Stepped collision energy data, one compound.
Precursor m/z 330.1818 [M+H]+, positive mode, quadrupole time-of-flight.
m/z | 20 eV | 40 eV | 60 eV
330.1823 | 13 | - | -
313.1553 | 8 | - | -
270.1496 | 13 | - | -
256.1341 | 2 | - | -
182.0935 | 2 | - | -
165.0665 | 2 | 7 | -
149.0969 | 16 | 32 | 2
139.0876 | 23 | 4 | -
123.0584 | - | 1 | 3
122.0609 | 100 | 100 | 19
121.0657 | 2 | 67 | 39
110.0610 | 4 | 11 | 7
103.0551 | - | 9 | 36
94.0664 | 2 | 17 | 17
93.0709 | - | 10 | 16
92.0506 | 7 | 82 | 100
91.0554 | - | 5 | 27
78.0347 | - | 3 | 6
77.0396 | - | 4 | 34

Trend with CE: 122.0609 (C7H8NO+) dominant early, 92.0506 (C6H6N+) dominant late.
FORMULA: C18H23N3O3
SMILES: CCOc1cccc(C(C)NC(=O)NCc2cccnc2OC)c1
NAME: 3-[1-(3-ethoxyphenyl)ethyl]-1-[(2-methoxypyridin-3-yl)methyl]urea
